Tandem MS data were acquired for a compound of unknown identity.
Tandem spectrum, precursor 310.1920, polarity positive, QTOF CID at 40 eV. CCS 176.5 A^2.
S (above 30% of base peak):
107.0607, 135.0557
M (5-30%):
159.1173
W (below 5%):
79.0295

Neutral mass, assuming [M+H]+: 310.1920 - 1.0073 = 309.1847 Da.
Of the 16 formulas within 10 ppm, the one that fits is C19H23N3O (+2.0 ppm, RDBE 10).
Top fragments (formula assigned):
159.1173 C12H15+, loss of C7H9N3O
135.0557 C7H7N2O+, loss of C12H17N
107.0607 C6H7N2+, loss of C13H17NO
Substructures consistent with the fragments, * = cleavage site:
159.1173 *CCCC(*)c1cc(C)ccc1C
135.0557 *C(=O)CCc1cnccn1
107.0607 *CCc1cnccn1
Verdict: 1-[2-(2,5-dimethylphenyl)pyrrolidin-1-yl]-3-(pyrazin-2-yl)propan-1-one, formula C19H23N3O, SMILES Cc1ccc(C)c(C2CCCN2C(=O)CCc2cnccn2)c1.
